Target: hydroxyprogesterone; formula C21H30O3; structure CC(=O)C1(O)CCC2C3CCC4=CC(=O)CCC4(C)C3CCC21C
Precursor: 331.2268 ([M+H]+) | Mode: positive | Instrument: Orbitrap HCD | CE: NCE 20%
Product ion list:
331.226,100
97.064,43
313.216,21
109.064,21
295.206,11
271.206,9
109.028,7
253.194,6
163.112,5
177.127,4
217.159,4
